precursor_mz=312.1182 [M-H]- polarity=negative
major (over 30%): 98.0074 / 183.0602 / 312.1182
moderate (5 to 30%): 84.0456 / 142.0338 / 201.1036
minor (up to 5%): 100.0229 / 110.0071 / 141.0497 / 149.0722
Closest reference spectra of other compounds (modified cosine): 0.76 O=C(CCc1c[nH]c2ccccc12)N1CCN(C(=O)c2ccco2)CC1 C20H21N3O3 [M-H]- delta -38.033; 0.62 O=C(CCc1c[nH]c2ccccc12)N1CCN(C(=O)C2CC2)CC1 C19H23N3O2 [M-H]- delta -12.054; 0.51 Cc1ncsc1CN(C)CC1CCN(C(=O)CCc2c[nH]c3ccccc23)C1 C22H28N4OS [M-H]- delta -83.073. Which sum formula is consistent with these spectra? C17H19N3OS. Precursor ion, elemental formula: C17H18N3OS-. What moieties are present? amide, benzene ring, indole, thiazole. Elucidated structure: c1cccc2[nH]cc(CCC(=O)N(C)Cc3scnc3C)c12. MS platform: Bruker timsTOF Pro 2. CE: 20 eV. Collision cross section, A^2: 170.5.
